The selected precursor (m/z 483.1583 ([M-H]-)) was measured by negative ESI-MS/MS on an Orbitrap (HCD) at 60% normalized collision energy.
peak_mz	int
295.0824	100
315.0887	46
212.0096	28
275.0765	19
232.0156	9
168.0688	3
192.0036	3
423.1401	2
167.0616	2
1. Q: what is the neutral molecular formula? C24H23F3N6S
2. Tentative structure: Cc1c(CN2CCC(Nc3ncnc4sc(CC(F)(F)F)cc34)CC2)ccc2[nH]c(C#N)cc12
